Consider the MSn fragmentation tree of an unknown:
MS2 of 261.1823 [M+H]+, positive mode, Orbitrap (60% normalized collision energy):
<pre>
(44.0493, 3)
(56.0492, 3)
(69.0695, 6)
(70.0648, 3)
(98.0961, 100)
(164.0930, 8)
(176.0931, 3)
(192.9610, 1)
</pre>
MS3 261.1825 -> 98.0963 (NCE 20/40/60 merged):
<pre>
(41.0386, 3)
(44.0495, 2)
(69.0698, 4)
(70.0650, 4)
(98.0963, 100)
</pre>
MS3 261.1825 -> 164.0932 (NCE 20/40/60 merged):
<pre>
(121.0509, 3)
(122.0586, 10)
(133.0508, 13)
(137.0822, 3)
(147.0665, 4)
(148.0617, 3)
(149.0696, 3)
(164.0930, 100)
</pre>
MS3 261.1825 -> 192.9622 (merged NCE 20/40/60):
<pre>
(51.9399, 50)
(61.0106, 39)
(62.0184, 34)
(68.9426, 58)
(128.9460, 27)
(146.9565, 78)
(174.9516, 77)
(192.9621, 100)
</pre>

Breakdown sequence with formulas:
C13H21N6+ -(C7H9N5)-> C6H12N+
C13H21N6+ -(C6H11N)-> C7H10N5+
{"formula": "C13H20N6", "smiles": "CN(CC1CCNCC1)c1ncnc2c1cnn2C"}
